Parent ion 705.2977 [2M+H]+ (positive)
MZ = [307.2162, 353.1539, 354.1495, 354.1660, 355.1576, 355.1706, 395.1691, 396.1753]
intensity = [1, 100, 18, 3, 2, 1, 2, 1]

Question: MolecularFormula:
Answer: C17H24N2O4S
Question: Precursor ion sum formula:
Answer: C34H49N4O8S2+
Question: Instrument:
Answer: Bruker timsTOF Pro 2
Question: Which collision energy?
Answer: 20 eV
Question: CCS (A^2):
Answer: 263.3
